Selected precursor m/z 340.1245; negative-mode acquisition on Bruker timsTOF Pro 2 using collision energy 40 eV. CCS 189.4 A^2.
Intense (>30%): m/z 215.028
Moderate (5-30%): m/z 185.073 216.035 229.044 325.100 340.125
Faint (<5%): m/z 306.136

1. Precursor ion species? [M-H]-
2. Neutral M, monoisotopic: 341.1310
3. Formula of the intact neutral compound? C17H19N5OS
4. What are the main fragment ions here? 325.100 C16H15N5OS-, 215.028 C11H7N2OS-, 185.073 C11H9N2O-
5. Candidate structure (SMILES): CCc1nnc(CSc2nc(=O)c(C)c(-c3ccccc3)[nH]2)n1C
